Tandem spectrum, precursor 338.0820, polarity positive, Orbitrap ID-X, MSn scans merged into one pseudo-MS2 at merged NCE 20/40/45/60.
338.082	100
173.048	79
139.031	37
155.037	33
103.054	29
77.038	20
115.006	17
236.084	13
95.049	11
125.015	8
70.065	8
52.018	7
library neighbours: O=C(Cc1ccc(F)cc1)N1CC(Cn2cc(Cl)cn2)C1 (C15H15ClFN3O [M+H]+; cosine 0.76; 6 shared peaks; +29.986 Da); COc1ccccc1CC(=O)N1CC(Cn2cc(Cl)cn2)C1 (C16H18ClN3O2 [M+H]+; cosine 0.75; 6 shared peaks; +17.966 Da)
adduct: [M+H]+
neutral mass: 337.0749
formula: C16H17Cl2N3O
fragments: 155.037 C7H8ClN2+; 139.031 C8H8Cl+; 103.054 C8H7+
rdbe: 9
smiles: O=C(CCc1cccc(Cl)c1)N1CC(Cn2cc(Cl)cn2)C1
